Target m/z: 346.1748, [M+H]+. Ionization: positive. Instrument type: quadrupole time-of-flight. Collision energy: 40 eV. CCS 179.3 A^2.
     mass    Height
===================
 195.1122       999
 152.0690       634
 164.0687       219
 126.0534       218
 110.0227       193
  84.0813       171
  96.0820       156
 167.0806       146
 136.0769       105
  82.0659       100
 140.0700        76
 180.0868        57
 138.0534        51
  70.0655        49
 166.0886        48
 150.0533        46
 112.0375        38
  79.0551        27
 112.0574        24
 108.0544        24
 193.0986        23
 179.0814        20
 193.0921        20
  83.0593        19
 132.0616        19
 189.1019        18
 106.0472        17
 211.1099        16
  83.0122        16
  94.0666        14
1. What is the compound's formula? C16H22F3N3O2
2. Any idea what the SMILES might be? COc1cccc(NC(=O)CN2CCCN(CC(F)(F)F)CC2)c1
